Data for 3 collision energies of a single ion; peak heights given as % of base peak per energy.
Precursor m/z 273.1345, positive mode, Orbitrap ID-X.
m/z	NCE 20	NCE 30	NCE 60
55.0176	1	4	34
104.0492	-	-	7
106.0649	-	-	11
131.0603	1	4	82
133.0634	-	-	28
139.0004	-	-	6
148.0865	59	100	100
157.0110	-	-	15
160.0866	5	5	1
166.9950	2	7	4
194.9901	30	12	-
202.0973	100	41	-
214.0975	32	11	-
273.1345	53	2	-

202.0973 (C11H12N3O+) rules the low-energy spectrum, and 148.0865 (C8H10N3+) rules the high-energy one.
Adduct	[M+H]+
Formula	C14H16N4O2
Smiles	c1ccnc(-c2noc(C3CN(C(C)=O)C3)n2)c1CC
